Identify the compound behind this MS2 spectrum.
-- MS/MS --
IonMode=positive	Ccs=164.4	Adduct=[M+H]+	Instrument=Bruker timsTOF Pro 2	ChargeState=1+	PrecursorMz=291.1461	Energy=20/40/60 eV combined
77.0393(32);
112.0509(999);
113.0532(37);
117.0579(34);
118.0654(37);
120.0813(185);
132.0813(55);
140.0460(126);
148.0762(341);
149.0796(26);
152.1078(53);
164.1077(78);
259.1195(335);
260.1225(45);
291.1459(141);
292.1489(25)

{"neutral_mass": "290.1379", "fragments": "259.1195 C13H15N4O2+; 148.0762 C9H10NO+; 140.0460 C5H6N3O2+; 120.0813 C8H10N+; 112.0509 C4H6N3O+", "neutral_losses": "CH4O (methanol) to 259.1195", "formula": "C14H18N4O3", "smiles": "COCCN(C(=O)Cn1ncn(C)c1=O)c1ccccc1"}
